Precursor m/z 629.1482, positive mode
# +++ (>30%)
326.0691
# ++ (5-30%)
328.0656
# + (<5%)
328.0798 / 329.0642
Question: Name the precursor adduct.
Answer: [2M+Na]+
Question: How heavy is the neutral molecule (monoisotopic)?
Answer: 303.0790
Question: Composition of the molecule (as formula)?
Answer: C13H13N5O2S
Question: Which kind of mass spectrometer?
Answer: Bruker timsTOF Pro 2
Question: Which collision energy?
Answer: 40 eV
Question: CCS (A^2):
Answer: 237.7
